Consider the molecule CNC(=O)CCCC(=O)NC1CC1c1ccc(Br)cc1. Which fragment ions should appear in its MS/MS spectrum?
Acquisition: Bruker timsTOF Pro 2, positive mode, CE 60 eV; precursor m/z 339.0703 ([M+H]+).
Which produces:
116.0621 (100)[C9H8+] 100.0756 (46)[C5H10NO+] 115.0543 (43)[C9H7+] 168.9653 (3)[C7H6Br+] 133.0894 (2)[C9H11N+]
